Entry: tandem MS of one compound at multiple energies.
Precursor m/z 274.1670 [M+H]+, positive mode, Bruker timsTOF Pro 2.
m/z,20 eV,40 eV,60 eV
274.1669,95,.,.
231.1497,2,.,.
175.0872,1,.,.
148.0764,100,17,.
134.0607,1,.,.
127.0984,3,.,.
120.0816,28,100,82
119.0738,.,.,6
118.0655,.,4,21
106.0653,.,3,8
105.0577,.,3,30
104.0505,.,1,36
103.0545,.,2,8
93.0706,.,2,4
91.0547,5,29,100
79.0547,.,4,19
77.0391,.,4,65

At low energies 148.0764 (C9H10NO+) dominates the spectrum; 91.0547 (C7H7+) does so at high energies.
Question: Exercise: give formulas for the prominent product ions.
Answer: 148.0764 C9H10NO+, 120.0816 C8H10N+, 118.0655 C8H8N+, 105.0577 C7H7N+, 104.0505 C7H6N+, 91.0547 C7H7+, 79.0547 C6H7+, 77.0391 C6H5+
Question: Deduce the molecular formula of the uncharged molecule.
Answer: C14H19N5O
Question: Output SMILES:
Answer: CN(C(=O)Cn1nnnc1C(C)(C)C)c1ccccc1
Question: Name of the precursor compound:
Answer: 2-(5-tert-butyl-1H-1,2,3,4-tetrazol-1-yl)-N-methyl-N-phenylacetamide
